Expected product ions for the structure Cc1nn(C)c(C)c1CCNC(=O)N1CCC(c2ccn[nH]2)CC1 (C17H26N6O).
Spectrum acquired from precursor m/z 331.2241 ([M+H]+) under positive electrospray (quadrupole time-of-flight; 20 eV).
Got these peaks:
# 30-100%
152.1187 [C8H14N3+]	178.0977 [C9H12N3O+]	331.2242 [C17H27N6O+]
# 5-30%
137.1077 [C8H13N2+]	154.1345 [C8H16N3+]	180.1133 [C9H14N3O+]
# 0-5%
135.0928 [C8H11N2+]
CCS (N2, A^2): 169.4
